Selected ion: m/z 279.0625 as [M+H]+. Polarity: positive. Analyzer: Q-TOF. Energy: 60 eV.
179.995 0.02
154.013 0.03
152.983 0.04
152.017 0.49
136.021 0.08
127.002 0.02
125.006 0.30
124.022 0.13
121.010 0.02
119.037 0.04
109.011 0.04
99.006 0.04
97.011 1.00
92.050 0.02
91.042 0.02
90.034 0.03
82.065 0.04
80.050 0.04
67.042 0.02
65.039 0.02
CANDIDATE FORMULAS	C13H14N2OS2 (+1.7 ppm), C10H12F6S (-4.2 ppm), C13H8F6 (+7.9 ppm); 56 CHNOPSFCl formulas within 10 ppm
FORMULA	C13H14N2OS2
SMILES	c12c(sc3nc(C4CC4C)[nH]c(=O)c13)CSCC2
